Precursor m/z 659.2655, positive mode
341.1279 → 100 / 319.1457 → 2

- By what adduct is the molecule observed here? [2M+Na]+
- What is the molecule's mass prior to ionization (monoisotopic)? 318.1380
- Suggest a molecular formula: C17H19FN2O3
- State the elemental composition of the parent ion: C34H38F2N4NaO6+
- MS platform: Bruker timsTOF Pro 2
- Collision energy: 40 eV
- CCS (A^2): 238.2
